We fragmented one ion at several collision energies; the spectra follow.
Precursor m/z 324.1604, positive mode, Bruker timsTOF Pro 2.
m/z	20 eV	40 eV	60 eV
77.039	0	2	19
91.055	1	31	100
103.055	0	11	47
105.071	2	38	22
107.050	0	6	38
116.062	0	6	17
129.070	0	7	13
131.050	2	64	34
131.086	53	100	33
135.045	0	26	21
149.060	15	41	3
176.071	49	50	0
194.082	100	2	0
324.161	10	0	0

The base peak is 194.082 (C10H12NO3+) when the collision energy is low and 91.055 (C7H7+) when it is high.
1. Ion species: [M+H]+
2. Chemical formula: C20H21NO3
3. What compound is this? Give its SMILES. c1ccc2c(c1)CC(C)(NC(=O)CCc1ccc(C(=O)O)cc1)C2
